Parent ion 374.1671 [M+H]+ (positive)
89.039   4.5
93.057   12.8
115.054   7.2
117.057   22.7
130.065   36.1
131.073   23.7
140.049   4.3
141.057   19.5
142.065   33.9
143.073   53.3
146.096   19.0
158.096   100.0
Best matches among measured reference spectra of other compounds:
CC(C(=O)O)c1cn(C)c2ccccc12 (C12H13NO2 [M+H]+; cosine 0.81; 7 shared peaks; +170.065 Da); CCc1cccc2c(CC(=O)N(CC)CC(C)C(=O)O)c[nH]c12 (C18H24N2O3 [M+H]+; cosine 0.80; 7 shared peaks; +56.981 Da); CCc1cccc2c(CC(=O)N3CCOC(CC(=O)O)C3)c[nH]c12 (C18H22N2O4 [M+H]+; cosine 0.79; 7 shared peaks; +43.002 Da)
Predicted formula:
C17H22F3N3O3
Fragment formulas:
158.096 C11H12N+, 143.073 C10H9N+, 130.065 C9H8N+
Any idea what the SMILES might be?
FC(F)(F)C(=O)NC(C)(C)C(=O)N1CCC(O)(Cc2ccccn2)CC1
MS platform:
Orbitrap ID-X, MSn scans merged into one pseudo-MS2
CE:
NCE 20/30/40/60 merged
